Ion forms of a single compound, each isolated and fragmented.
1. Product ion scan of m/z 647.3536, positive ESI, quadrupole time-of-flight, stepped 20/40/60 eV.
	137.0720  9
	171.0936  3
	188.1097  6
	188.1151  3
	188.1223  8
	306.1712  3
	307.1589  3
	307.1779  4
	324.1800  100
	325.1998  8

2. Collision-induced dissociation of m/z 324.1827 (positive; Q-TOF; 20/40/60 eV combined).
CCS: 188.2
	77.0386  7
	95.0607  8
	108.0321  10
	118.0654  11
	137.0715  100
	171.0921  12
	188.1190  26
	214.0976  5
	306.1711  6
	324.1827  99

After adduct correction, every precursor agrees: 323.1732 from 647.3536 as [2M+H]+; 323.1754 from 324.1827 as [M+H]+.
Molecular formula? C18H21N5O
Exercise: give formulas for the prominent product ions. from the [M+H]+ precursor, 188.1190 C11H14N3+; 171.0921 C11H11N2+; 137.0715 C7H9N2O+; 95.0607 C5H7N2+; 77.0386 C6H5+
Compound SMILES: CCCc1cc(C(=O)Nc2c(C)nn(-c3ccccc3)c2C)[nH]n1
Identified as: N-(3,5-dimethyl-1-phenyl-1H-pyrazol-4-yl)-3-propyl-1H-pyrazole-5-carboxamide
